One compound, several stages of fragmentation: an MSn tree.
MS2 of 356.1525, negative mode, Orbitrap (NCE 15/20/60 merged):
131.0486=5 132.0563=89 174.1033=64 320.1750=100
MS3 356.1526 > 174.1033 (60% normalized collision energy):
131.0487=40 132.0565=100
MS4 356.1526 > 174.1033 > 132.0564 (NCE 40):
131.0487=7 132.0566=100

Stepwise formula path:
C20H23ClN3O- -(C10H11ClO)-> C10H12N3- -(C3H6)-> C7H6N3-
1. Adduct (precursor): [M+Cl]-
2. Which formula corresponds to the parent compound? C20H23N3O
3. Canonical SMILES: C=CCc1cccc(CNc2nc3ccccc3n2CCC)c1O
